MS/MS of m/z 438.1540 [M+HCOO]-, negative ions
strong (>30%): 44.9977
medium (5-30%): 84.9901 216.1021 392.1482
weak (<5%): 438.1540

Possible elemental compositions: C21H22F3NO3 (+1.6 ppm), C17H24N5O4P (-2.0 ppm), C21H25F2NO2S (-4.1 ppm); 60 CHNOPSFCl formulas within 5 ppm
Molecular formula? C21H22F3NO3
Fragmentation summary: 392.1482 C21H21F3NO3-; 216.1021 C13H14NO2-; 84.9901 CF3O-
Which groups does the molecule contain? amide, alcohol, benzene ring, trifluoromethyl
Structural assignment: O=C(Cc1ccc(OC(F)(F)F)cc1)NC1CCC(O)(c2ccccc2)CC1
Which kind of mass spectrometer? Orbitrap ID-X
CE: merged NCE 15/20/60
